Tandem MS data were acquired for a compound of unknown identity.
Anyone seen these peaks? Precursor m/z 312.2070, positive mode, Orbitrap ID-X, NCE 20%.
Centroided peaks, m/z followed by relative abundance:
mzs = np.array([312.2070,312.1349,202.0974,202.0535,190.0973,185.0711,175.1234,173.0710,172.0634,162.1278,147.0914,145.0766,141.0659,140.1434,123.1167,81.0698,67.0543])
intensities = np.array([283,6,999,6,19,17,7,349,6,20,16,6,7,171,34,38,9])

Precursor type [M+H]+; M(neutral) = 312.2070 - 1.0073 = 311.1997 Da.
Entry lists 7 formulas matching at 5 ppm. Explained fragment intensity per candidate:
C19H25N3O -0.1 ppm, 99%
C11H27ClFN7 -1.0 ppm, 90%
C9H23F2N9O +1.2 ppm, 76%
C16H26FN3O2 -3.8 ppm, 18%
C12H22FN9 +4.8 ppm, 17%
Result: C19H25N3O explains the most MS/MS signal at -0.1 ppm, RDBE 9.
What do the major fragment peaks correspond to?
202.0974 C11H12N3O+, loss of C8H14
173.0710 C10H9N2O+, loss of C9H17N
140.1434 C9H18N+, loss of C10H8N2O
123.1167 C9H15+, loss of C10H11N3O
81.0698 C6H9+, loss of C13H17N3O
Bond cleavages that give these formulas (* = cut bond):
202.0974 *CN(*)C(=O)Nc1ccc2ccn(C)c2c1
173.0710 *C(=O)Nc1ccc2ccn(C)c2c1
140.1434 *N1CC2CCCCCCC21
123.1167 *CC1CCCCCCC1*
Solution: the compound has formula C19H25N3O and SMILES Cn1ccc2ccc(NC(=O)N3CC4CCCCCCC43)cc21.
